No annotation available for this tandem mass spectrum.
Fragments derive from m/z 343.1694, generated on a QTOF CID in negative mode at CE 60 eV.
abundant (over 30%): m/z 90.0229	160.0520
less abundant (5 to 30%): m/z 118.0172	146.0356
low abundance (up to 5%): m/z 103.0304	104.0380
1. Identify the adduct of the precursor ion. [M-H]-
2. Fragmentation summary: 160.0520 C8H6N3O-; 146.0356 C7H4N3O-; 103.0304 C6H3N2-
3. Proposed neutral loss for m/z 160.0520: C9H14FN3
4. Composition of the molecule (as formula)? C17H21FN6O
5. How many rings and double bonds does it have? 10
6. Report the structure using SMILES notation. CN(CC1CC(F)CN1Cc1ccnn1C)C(=O)c1c[nH]c(C#N)c1
